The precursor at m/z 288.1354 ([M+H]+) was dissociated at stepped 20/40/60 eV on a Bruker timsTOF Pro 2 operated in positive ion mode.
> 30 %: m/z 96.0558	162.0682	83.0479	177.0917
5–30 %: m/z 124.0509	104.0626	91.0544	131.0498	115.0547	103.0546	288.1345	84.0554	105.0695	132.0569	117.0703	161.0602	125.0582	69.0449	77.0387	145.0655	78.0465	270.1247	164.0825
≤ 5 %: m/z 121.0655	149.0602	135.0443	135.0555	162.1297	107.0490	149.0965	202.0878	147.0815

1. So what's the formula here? C15H17N3O3
2. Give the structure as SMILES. C=CCc1ccc(OCC(=O)Nc2cc[nH]n2)c(OC)c1
